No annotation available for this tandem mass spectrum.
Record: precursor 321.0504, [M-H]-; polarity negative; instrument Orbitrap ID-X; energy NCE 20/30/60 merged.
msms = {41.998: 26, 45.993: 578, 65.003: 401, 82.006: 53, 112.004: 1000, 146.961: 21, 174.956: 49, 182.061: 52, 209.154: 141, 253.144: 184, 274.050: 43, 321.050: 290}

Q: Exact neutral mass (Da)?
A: 322.0590
Q: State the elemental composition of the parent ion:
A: C17H9N2O5-
Q: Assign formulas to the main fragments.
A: 274.050 C17H8NO3-; 182.061 C12H8NO-; 112.004 C4H2NO3-; 82.006 C4H2O2-; 65.003 C4HO-; 45.993 NO2-
Q: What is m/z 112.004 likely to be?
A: C4H2NO3-
Q: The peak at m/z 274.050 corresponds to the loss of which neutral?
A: HNO2
Q: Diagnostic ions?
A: 41.998 = cyanate
Q: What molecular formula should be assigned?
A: C17H10N2O5
Q: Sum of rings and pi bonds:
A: 14
Q: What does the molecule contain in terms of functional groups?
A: amide, nitro, benzene ring, furan
Q: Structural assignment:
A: O=C(Nc1ccc2c(c1)oc1ccccc12)c1ccc([N+](=O)[O-])o1
